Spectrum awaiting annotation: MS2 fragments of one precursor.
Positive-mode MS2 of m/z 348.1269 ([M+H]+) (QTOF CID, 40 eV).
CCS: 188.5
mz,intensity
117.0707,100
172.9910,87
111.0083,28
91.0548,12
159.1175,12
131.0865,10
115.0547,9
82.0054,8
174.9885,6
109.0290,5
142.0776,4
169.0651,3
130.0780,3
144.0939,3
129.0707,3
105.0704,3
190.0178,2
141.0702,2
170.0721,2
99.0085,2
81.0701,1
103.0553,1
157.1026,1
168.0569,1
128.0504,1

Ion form [M+H]+; neutral M computed as 348.1269 - 1.0073 = 347.1196.
Got 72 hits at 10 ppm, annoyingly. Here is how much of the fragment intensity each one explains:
C18H21NO4S +1.4 ppm, 100%
C15H22FNO5S -1.9 ppm, 95%
C13H16F3N5O3 -2.6 ppm, 97%
C14H20F2N3O3P -4.1 ppm, 98%
C15H19F2NO6 +4.6 ppm, 95%
Top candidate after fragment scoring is C18H21NO4S at +1.4 ppm with RDBE 9.
Taking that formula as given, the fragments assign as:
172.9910 C6H5O4S+, loss of C12H17N
169.0651 C12H9O+, loss of C6H13NO3S
159.1175 C12H15+, loss of C6H7NO4S
142.0776 C11H10+, loss of C7H12NO4S
131.0865 C10H11+, loss of C8H11NO4S
117.0707 C9H9+, loss of C9H13NO4S
115.0547 C9H7+, loss of C9H15NO4S
109.0290 C6H5O2+, loss of C12H17NO2S
91.0548 C7H7+, loss of C11H15NO4S
Substructure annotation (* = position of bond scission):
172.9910 *C(=O)c1ccc(S(C)(=O)=O)o1
159.1175 *CC1(c2ccccc2)CC1(C)C
Identification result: N-[(2,2-dimethyl-1-phenylcyclopropyl)methyl]-5-methanesulfonylfuran-2-carboxamide (C18H21NO4S) with SMILES CC1(C)CC1(CNC(=O)c1ccc(S(C)(=O)=O)o1)c1ccccc1.
